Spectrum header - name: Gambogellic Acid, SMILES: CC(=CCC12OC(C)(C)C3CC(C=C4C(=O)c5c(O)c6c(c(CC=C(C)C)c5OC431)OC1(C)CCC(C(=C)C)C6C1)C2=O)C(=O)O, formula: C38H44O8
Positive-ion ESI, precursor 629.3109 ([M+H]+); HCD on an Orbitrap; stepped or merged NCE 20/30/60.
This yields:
213.092 20
255.102 15
273.149 13
299.129 24
487.175 36
527.242 51
545.253 33
573.248 100
